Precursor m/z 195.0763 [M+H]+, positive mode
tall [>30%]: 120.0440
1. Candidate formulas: C7H12F2N2S (+0.5 ppm), C9H10N2O3 (-0.6 ppm)
2. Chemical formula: C9H10N2O3
3. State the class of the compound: Benzene and substituted derivatives / Benzoic acids and derivatives
4. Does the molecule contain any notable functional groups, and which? carboxylic acid, amide, aniline nitrogen, benzene ring
5. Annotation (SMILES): Nc1ccc(C(=O)NCC(=O)O)cc1
6. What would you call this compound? 4-Aminohippuric acid
7. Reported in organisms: Daphnia magna
8. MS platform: Orbitrap ID-X
9. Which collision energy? 20% (normalized)
